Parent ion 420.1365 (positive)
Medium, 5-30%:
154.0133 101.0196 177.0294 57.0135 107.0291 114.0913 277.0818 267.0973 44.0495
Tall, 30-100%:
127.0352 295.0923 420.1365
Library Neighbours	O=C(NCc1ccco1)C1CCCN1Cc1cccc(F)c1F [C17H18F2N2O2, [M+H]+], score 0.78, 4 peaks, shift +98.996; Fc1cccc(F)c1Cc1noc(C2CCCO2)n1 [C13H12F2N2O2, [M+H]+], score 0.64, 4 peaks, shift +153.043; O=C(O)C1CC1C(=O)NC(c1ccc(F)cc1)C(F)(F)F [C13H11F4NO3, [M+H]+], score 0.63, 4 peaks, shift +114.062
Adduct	[M+H]+
Candidate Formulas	C20H19F2N3O5 (-0.1 ppm), C10H23ClF5N7OS (-0.3 ppm), C16H32ClFNO2PS2 (+1.8 ppm), C12H26FN5O6S2 (-3.9 ppm); 95 CHNOPSFCl formulas within 5 ppm
Formula	C20H19F2N3O5
Precursor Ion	C20H20F2N3O5+
Groups	amide; lactam; benzene ring; pyridine; aryl fluoride
Name	Dolutegravir
Smiles	CC1CCOC2Cn3cc(C(=O)NCc4ccc(F)cc4F)c(=O)c(O)c3C(=O)N12
Instrument	Orbitrap ID-X, MSn scans merged into one pseudo-MS2
Collision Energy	merged NCE 20/30/40/45/60
